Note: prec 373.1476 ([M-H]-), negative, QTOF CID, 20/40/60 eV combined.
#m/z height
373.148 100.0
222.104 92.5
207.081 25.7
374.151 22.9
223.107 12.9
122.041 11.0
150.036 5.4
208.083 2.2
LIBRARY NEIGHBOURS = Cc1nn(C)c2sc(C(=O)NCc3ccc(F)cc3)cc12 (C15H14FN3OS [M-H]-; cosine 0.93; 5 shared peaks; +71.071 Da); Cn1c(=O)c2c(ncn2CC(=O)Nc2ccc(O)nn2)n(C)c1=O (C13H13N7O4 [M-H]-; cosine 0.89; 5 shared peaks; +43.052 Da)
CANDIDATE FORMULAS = C22H19FN4O (+1.6 ppm), C12H20F2N10S (-3.3 ppm), C13H26Cl2F2N6 (-4.1 ppm), C13H25ClF2N4O4 (+4.4 ppm); 97 CHNOPSFCl formulas within 10 ppm
FORMULA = C22H19FN4O
FRAGMENTS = 150.036 C8H5FNO-, 122.041 C7H5FN-
RDBE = 15
SMILES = Cc1nn(C)c2nc(-c3ccccc3)cc(C(=O)NCc3ccc(F)cc3)c12
